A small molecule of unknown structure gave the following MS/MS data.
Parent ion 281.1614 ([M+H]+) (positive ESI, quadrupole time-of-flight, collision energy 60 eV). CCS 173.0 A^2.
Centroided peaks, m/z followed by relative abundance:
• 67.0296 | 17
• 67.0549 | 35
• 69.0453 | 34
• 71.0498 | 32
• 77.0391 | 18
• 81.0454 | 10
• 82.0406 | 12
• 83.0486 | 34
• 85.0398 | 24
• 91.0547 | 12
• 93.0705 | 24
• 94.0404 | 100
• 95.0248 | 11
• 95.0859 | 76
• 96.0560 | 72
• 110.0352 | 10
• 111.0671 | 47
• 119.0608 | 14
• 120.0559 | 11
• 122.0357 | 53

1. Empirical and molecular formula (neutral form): C13H20N4O3
2. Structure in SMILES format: CCC1OCCCC1C(=O)Nc1cnn(CC(N)=O)c1
3. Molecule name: N-[1-(carbamoylmethyl)-1H-pyrazol-4-yl]-2-ethyloxane-3-carboxamide
